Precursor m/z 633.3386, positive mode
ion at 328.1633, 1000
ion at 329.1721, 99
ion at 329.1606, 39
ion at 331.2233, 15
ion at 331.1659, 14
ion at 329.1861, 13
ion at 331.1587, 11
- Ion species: [2M+Na]+
- Monoisotopic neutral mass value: 305.1739
- Which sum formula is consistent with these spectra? C16H23N3O3
- Formula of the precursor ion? C32H46N6NaO6+
- Assign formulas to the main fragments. 328.1633 C16H23N3NaO3+
- Double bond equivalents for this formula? 7
- Which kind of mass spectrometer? Bruker timsTOF Pro 2
- Collision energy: 20 eV
- Collision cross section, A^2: 245.4
